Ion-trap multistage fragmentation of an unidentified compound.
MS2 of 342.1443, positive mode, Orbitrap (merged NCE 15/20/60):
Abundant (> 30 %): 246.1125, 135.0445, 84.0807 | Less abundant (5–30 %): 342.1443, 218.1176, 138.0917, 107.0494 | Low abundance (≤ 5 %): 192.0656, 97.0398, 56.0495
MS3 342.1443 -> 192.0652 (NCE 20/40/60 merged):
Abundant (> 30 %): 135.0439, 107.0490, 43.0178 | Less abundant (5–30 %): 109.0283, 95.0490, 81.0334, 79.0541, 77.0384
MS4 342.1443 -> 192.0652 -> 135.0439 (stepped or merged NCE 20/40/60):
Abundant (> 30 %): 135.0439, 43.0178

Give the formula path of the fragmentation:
C18H20N3O4+ -(C8H10N2O)-> C10H10NO3+ -(C2H3NO)-> C8H7O2+
adduct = [M+H]+
formula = C18H19N3O4
smiles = O=C(C1COc2ccccc2O1)N1CCCC(Oc2cnccn2)C1
